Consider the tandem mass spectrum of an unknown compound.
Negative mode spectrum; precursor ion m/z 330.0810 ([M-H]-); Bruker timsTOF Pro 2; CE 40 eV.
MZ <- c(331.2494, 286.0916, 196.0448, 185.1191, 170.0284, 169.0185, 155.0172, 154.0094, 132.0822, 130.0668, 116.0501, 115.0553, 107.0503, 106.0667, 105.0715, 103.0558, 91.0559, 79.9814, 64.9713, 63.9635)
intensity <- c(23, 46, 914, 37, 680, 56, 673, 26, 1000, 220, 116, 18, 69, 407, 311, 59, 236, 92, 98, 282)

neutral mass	331.0878
precursor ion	C17H16NO4S-
formula	C17H17NO4S
rdbe	10
name	5-[({bicyclo[4.2.0]octa-1,3,5-trien-7-yl}methyl)sulfamoyl]-2-methylbenzoic acid
smiles	Cc1ccc(S(=O)(=O)NCC2Cc3ccccc32)cc1C(=O)O
